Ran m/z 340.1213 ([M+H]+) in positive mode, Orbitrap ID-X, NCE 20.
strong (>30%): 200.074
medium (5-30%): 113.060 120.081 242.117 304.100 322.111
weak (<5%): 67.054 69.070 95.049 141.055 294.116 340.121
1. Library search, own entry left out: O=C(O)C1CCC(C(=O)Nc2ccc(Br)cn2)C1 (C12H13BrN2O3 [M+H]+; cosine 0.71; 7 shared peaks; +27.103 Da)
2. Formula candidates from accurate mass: C16H21NO5S (-0.1 ppm), C10H20F3NO8 (-0.2 ppm), C14H18ClF4N3 (+4.4 ppm); 33 CHNOPSFCl formulas within 5 ppm
3. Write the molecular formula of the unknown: C16H21NO5S
4. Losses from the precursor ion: H2O (water) to 322.111; H4O2 (two waters) to 304.100
5. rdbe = 7
6. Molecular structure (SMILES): CS(=O)(=O)CCc1ccc(NC(=O)C2(C(=O)O)CCCC2)cc1
